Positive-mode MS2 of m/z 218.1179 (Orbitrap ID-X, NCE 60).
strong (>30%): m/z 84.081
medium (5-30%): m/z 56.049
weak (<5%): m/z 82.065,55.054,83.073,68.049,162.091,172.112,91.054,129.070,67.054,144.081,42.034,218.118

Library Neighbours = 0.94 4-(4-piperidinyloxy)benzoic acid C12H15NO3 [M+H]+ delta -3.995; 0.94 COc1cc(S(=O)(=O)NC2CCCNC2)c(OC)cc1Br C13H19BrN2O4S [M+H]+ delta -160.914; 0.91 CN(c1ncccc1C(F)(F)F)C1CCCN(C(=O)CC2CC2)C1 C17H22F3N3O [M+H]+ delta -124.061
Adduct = [M+H]+
Candidate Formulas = C6H15N7S (-1.6 ppm), C13H15NO2 (+1.6 ppm), C10H16FNO3 (-3.7 ppm)
Formula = C13H15NO2
Fragments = 84.081 C5H10N+, 82.065 C5H8N+, 56.049 C3H6N+
Np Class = Alkaloids; Lysine alkaloids; Quinolizidine alkaloids
Groups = lactone; tertiary amine; piperidine; pyrrolidine
Smiles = O=C1C=C2C=CC3CC2(O1)C1CCCCN31
Reported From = Flueggea suffruticosa, Flueggea virosa, Margaritaria indica and others
